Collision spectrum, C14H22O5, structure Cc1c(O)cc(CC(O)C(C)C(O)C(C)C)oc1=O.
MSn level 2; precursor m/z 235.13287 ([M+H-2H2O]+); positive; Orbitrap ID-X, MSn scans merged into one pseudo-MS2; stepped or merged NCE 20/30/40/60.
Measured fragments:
m/z | intensità
55.05413 | 191
67.05413 | 285
68.99706 | 108
69.03334 | 1000
81.06971 | 148
83.01257 | 217
91.05412 | 174
95.04918 | 124
95.08540 | 408
109.10085 | 205
125.02313 | 704
128.06224 | 78
179.07025 | 179
197.11783 | 144
235.13255 | 224
